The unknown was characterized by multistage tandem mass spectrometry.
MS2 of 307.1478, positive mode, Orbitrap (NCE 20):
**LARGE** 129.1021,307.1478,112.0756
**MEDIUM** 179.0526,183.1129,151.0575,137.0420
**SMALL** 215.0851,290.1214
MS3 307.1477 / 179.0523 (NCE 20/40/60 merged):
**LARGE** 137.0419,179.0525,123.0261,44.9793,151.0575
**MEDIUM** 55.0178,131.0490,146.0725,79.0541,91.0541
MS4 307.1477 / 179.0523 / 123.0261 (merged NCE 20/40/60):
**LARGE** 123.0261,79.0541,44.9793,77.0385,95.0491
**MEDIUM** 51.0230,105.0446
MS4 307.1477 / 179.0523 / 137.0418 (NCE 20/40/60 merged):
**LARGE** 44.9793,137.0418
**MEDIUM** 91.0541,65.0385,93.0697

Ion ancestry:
C16H23N2O2S+, minus C6H12N2O gives C10H11OS+, minus C3H4O gives C7H7S+
C16H23N2O2S+, minus C6H12N2O gives C10H11OS+, minus C2H2O gives C8H9S+
ADDUCT	[M+H]+
FORMULA	C16H22N2O2S
SMILES	c1cc(SCCC(=O)N2CCC(C(N)=O)CC2)ccc1C
NAME	1-(3-p-Tolylsulfanyl-propionyl)-piperidine-4-carboxylic acid amide
